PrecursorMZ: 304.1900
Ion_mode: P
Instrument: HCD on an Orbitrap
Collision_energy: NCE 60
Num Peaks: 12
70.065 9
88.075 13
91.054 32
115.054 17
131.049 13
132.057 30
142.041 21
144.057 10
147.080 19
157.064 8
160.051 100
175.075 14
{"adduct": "[M+H]+", "neutral_mass": "303.1834", "precursor_ion": "C18H26NO3+", "fragments": "160.051 C10H8O2+, 147.080 C10H11O+, 142.041 C10H6O+, 132.057 C9H8O+, 91.054 C7H7+", "diagnostic_ions": "91.054 = benzyl/tropylium", "formula": "C18H25NO3", "rdbe": "7", "groups": "amide; methoxy; benzene ring", "smiles": "COc1ccc(C2CC2C(=O)N2CCC(C)OC(C)C2)cc1"}
